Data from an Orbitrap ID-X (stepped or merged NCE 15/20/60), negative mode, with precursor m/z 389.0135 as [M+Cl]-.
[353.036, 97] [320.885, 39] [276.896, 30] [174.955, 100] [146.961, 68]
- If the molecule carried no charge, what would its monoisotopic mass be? 354.0441
- Formulas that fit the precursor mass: C15H15ClN2O4S (0.0 ppm), C11H5F3N8O3 (+1.2 ppm), C9H16ClN6O3PS (+2.9 ppm), C12H16ClFN2O5S (-3.2 ppm), C16H16ClO5P (+4.8 ppm); 77 CHNOPSFCl formulas within 5 ppm
- Suggest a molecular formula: C15H15ClN2O4S
- Fragmentation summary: 353.036 C15H14ClN2O4S-
- What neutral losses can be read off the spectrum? ClH (hydrogen chloride) to 353.036
- What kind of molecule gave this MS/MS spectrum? Anilides
- Inferred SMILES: Cc1cccc(C)c1NC(=O)c1cc(S(N)(=O)=O)c(Cl)cc1O
- Which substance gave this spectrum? Xipamide
